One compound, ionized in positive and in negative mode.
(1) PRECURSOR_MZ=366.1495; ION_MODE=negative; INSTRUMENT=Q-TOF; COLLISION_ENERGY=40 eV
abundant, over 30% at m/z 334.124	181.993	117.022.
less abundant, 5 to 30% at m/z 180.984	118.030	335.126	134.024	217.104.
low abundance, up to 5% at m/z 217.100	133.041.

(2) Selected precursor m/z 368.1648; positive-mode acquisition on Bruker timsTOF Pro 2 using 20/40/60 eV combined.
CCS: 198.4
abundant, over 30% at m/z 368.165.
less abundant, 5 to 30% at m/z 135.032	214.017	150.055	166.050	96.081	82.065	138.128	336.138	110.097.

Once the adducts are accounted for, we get 367.1568 from 366.1495 as [M-H]-; 367.1575 from 368.1648 as [M+H]+.
1. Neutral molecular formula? C17H25N3O4S
2. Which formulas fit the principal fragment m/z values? from the [M-H]- precursor, 334.124 C16H20N3O3S-, 181.993 C7H4NO3S-, 180.984 C7H3NO3S-, 118.030 C7H4NO-, 117.022 C7H3NO-
3. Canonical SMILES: COC(=O)Nc1ccc(S(=O)(=O)N2CCC3(CCNCC3)CC2)cc1
4. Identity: methyl N-(4-{3,9-diazaspiro[5.5]undecane-3-sulfonyl}phenyl)carbamate
